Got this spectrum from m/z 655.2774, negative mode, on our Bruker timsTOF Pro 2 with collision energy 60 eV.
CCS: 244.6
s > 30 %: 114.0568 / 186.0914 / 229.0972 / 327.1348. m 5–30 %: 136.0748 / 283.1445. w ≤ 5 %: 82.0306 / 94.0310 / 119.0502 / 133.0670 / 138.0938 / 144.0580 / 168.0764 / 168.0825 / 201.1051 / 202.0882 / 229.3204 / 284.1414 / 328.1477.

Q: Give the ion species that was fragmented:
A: [2M-H]-
Q: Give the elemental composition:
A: C18H20N2O4
Q: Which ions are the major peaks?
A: 327.1348 C18H19N2O4-; 283.1445 C17H19N2O2-; 229.0972 C13H13N2O2-; 186.0914 C12H12NO-; 136.0748 C8H10NO-; 114.0568 C5H8NO2-
Q: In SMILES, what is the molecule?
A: Cc1ccc(-c2cnc(CCC(=O)N3CCC(C(=O)O)C3)o2)cc1
